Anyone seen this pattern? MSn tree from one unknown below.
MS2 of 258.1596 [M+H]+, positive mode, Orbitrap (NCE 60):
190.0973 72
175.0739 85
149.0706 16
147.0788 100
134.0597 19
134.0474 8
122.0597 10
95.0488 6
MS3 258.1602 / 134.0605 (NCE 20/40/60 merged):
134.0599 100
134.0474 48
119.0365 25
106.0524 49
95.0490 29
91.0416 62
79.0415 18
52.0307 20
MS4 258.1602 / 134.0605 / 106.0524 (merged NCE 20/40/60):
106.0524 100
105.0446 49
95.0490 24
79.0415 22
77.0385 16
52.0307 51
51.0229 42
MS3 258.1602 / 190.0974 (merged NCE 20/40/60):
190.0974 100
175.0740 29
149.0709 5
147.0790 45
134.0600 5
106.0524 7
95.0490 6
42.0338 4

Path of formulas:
C15H20N3O+, minus C5H8 gives C10H12N3O+
Q: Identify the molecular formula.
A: C15H19N3O
Q: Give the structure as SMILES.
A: c1(-c2nc(C)nn2C2CCCC2)ccc(OC)cc1
